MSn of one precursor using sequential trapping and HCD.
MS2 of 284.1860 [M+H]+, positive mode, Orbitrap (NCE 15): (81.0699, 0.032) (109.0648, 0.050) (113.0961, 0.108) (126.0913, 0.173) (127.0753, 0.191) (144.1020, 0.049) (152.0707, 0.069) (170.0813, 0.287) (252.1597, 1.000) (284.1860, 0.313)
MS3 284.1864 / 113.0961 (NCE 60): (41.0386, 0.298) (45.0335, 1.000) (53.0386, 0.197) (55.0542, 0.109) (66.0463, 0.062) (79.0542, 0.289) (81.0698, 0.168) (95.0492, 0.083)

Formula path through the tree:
C15H26NO4+, minus C8H13NO3 gives C7H13O+
Formula	C15H25NO4
Smiles	COC1(C(=O)NC2CCC(C(=O)O)CC2)CCCCC1
